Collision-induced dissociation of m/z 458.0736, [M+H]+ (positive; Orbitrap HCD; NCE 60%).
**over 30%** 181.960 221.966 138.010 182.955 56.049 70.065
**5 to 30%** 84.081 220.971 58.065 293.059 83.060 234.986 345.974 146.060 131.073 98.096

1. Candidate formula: C21H21BrClN5
2. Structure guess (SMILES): CC1CN(c2nc(-c3ccc(Cl)cc3)nnc2-c2ccc(Br)cc2)CC(C)N1
